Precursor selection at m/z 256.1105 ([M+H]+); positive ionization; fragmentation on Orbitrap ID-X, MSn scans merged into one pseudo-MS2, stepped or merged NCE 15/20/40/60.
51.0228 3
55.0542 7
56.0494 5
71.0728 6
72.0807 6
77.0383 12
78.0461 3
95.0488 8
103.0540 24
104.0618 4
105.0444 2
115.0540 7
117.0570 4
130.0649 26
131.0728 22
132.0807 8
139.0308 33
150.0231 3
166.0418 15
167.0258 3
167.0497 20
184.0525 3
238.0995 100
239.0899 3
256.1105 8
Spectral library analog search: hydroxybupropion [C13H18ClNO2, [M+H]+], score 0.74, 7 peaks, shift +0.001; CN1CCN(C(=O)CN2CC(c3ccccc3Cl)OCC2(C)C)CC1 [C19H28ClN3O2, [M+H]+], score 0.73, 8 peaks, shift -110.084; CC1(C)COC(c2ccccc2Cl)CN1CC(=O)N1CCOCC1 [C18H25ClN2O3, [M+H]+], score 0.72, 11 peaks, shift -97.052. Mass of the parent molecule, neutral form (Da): 255.1026. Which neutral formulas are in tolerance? C6H18ClN7S (-0.3 ppm), C13H18ClNO2 (+2.4 ppm), C11H17N3O2S (-3.6 ppm), C9H11F2N7 (-4.6 ppm); 8 CHNOPSFCl formulas within 5 ppm. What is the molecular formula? C13H18ClNO2. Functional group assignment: alcohol; secondary amine; benzene ring; morpholine; aryl chloride. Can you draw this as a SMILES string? CC1NC(C)(C)COC1(O)c1cccc(Cl)c1. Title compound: Radafaxine.
